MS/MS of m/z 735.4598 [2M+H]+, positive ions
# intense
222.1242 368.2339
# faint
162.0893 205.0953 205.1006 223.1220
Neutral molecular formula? C22H29N3O2. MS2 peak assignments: 368.2339 C22H30N3O2+; 222.1242 C11H16N3O2+. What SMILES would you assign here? CC(=O)Nc1cccc(C(C)NC(=O)NC(C)c2ccc(C(C)C)cc2)c1. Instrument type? Bruker timsTOF Pro 2. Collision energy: 20 eV. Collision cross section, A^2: 278.6.
